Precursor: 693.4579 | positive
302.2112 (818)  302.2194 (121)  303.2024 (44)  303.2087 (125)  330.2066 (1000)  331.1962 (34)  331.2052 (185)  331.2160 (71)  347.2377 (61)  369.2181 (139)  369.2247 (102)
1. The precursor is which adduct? [2M+H]+
2. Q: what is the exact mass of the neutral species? 346.2256
3. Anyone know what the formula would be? C20H30N2O3
4. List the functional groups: amide; benzene ring
5. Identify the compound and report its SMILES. C(COc1ccc(C)c(C)c1)C(=O)NC1(C(N)=O)CCC(C)(C)CC1
6. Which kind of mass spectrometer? Bruker timsTOF Pro 2
7. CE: 40 eV
8. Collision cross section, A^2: 271.4
